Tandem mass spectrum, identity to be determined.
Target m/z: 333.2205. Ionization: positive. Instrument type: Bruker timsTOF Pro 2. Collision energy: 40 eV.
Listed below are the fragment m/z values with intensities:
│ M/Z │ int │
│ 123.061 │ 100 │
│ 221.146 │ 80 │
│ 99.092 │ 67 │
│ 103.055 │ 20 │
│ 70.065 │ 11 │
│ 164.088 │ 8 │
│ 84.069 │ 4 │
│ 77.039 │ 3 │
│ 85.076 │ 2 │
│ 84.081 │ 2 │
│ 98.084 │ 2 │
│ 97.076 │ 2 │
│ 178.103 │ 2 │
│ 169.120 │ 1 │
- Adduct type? [M+H]+
- Which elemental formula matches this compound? C17H25FN6
- Molecular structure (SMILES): CC(c1cccc(F)c1)N1CCN(Cc2nnnn2C(C)C)CC1
